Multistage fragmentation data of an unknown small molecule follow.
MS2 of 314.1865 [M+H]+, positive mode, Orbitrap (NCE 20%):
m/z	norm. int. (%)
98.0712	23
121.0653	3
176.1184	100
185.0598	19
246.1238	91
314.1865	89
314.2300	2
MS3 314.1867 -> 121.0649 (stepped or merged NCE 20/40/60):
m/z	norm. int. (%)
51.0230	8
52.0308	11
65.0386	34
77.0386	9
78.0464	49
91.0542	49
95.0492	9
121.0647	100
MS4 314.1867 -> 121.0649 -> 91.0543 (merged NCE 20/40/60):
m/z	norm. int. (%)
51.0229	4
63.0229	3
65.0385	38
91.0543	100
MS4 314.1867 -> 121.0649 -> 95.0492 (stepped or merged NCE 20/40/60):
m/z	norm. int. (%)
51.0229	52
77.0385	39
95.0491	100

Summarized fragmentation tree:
C18H24N3O2+ -(C10H15N3O)-> C8H9O+ -(CH2O)-> C7H7+
C18H24N3O2+ -(C10H15N3O)-> C8H9O+ -(C2H2)-> C6H7O+
Q: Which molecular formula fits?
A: C18H23N3O2
Q: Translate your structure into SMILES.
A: COc1cccc(CC(=O)Nc2cnn(C3CCCC3)c2C)c1
